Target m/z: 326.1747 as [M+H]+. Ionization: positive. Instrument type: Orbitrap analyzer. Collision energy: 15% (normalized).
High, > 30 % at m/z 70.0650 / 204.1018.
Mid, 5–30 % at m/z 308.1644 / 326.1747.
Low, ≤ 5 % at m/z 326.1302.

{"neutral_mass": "325.1678", "formula": "C20H23NO3", "neutral_losses": "H2O (water) to 308.1644", "diagnostic_ions": "70.0650 = pyrrolinium (proline/pyrrolidine immonium)", "smiles": "O=C(Cc1ccc(O)cc1)N1CCCC1CC(O)c1ccccc1"}
